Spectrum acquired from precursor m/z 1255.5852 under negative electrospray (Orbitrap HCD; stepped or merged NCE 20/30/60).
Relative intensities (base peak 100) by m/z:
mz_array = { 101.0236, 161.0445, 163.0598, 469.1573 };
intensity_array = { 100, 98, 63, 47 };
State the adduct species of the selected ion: [M+Cl]-
Exact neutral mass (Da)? 1220.6190
Report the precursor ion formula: C59H96ClO26-
Assign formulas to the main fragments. 163.0598 C6H11O5-; 161.0445 C6H9O5-; 101.0236 C4H5O3-
Note: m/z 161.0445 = C6H9O5-
Fragment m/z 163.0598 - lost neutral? C53H85ClO21
Which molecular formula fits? C59H96O26
Unsaturation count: 12
Can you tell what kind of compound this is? Lipids and lipid-like molecules > Prenol lipids
npclassifier: Terpenoids; Triterpenoids
Substructure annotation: ester; alcohol; glycoside
Annotated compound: Ciwujianoside A1
Connectivity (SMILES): CC1OC(OC2C(CO)OC(OCC3OC(OC(=O)C45CCC(C)(C)CC4C4=CCC6C7(C)CCC(OC8OCC(O)C(O)C8OC8OC(CO)C(O)C(O)C8O)C(C)(C)C7CCC6(C)C4(C)CC5)C(O)C(O)C3O)C(O)C2O)C(O)C(O)C1O
